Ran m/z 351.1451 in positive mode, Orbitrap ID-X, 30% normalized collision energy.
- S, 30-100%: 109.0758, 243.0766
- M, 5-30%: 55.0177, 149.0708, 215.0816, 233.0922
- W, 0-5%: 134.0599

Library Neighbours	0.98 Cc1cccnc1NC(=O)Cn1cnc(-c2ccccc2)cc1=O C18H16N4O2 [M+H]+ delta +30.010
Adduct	[M+H]+
Neutral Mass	350.1379
Candidate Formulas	C19H18N4O3 (-0.2 ppm), C16H22ClF3N2O (+1.6 ppm), C13H23ClF4N2O2 (-1.7 ppm), C15H22F3N2O2P (+2.1 ppm); 38 CHNOPSFCl formulas within 5 ppm
Formula	C19H18N4O3
Fragments	243.0766 C13H11N2O3+, 215.0816 C12H11N2O2+, 149.0708 C8H9N2O+, 109.0758 C6H9N2+
Smiles	COc1ccc(-c2cc(=O)n(CC(=O)Nc3cccc(C)n3)cn2)cc1
